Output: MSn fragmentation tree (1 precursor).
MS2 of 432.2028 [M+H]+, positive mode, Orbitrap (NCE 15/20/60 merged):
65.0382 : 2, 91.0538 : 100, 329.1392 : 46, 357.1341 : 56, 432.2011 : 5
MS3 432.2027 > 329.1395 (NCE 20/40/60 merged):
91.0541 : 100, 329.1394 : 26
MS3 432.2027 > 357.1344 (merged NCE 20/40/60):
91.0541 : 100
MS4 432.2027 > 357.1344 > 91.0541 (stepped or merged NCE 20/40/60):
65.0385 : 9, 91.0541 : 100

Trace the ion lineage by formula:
C24H26N5O3+ -(C4H9NO2)-> C20H17N4O+
C24H26N5O3+ -(C3H9NO)-> C21H17N4O2+ -(C14H10N4O2)-> C7H7+
Question: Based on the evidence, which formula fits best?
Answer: C24H25N5O3
Question: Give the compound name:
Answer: 2-{4-BENZYL-5-METHYL-7-OXO-2-PHENYL-4H,7H-[1,2,4]TRIAZOLO[1,5-A]PYRIMIDIN-6-YL}-N-(2-METHOXYETHYL)ACETAMIDE
Question: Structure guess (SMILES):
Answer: COCCNC(=O)Cc1c(C)n(Cc2ccccc2)c2nc(-c3ccccc3)nn2c1=O
